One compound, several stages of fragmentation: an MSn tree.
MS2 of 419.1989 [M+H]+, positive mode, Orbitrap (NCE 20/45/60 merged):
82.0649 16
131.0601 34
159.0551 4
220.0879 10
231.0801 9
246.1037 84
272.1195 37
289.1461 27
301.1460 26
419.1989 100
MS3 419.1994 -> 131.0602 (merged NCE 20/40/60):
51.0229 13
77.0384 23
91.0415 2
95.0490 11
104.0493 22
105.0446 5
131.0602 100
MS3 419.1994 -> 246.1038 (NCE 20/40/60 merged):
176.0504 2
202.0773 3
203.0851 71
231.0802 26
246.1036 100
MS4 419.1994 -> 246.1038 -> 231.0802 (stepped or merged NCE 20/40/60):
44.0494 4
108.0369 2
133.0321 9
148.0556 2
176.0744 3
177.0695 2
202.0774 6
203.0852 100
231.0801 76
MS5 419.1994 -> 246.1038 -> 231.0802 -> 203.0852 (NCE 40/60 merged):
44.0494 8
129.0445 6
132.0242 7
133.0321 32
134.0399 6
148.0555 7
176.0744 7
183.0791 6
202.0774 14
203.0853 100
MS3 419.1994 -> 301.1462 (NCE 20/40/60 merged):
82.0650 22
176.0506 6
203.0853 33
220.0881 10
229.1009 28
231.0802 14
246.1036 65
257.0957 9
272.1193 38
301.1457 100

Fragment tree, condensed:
C23H24FN6O+ -(C15H17FN4O)-> C8H7N2+
C23H24FN6O+ -(C10H11N3)-> C13H13FN3O+ -(CH3)-> C12H10FN3O+ -(CO)-> C11H10FN3+
C23H24FN6O+ -(C7H6N2)-> C16H18FN4O+
1. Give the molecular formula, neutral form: C23H23FN6O
2. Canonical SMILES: COc1ccc(-c2ncnc(N3CCN(Cc4nc5ccccc5[nH]4)CC3)c2F)cc1
